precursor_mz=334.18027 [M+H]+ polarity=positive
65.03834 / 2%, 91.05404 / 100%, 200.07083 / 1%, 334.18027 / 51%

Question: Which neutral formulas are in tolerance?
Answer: C22H23NO2 (+0.3 ppm), C15H23N7S (-1.7 ppm), C16H29Cl2N3 (-2.6 ppm); 16 CHNOPSFCl formulas within 5 ppm
Question: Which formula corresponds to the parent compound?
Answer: C22H23NO2
Question: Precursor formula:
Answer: C22H24NO2+
Question: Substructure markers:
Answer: 91.05404 = benzyl/tropylium
Question: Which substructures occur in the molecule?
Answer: benzene ring, pyridine
Question: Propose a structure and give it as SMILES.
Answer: C(c1ccccc1)n1c(-c2ccccc2)cc(O)c(CCCC)c1=O
Question: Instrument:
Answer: Orbitrap ID-X
Question: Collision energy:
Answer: NCE 20/45/60 merged
